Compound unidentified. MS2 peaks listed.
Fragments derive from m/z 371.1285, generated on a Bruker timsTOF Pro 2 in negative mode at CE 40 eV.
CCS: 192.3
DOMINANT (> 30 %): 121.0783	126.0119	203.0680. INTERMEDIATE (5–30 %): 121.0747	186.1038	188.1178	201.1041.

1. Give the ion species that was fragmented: [M-H]-
2. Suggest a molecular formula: C19H21ClN4O2
3. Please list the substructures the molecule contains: lactam, urea, benzene ring, pyridine, aryl chloride
4. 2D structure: C1CC(NC(=O)Nc2ccc(C)nc2C)C(=O)N(c2ccccc2Cl)C1
